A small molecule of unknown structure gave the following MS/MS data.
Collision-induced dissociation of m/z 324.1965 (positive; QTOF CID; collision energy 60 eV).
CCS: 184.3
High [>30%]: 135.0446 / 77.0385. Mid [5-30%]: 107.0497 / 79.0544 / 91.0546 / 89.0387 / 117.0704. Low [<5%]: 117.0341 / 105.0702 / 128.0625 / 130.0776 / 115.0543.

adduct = [M+H]+
formula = C21H25NO2
smiles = CC1(c2ccccc2)CCCN(Cc2cccc(C(=O)O)c2)CC1
